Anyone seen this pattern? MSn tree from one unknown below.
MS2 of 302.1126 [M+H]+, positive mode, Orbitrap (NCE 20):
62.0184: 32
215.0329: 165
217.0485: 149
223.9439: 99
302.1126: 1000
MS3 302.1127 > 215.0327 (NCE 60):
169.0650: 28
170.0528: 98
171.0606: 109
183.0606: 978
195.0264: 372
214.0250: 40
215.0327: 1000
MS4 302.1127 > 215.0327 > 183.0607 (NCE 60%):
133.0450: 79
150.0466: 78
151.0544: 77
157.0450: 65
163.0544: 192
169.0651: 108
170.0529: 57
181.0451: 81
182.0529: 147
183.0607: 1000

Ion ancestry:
C16H17FN3S+ -(C3H9N3)-> C13H8FS+ -(S)-> C13H8F+
1. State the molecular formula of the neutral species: C16H16FN3S
2. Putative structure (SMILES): Fc1ccc(Sc2ccccc2CNC2=NCCN2)cc1
